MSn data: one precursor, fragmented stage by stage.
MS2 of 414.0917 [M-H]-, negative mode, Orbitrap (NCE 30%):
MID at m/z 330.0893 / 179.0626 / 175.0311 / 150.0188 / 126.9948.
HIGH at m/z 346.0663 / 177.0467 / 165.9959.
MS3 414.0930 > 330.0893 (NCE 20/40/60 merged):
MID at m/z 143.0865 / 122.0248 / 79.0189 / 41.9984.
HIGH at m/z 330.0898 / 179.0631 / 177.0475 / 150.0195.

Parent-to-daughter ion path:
C22H21ClNO3S- -(C4H4S)-> C18H17ClNO3-
FORMULA	C22H22ClNO3S
SMILES	O=C(NCC(O)(c1ccsc1)c1ccco1)C1(c2ccc(Cl)cc2)CCCC1
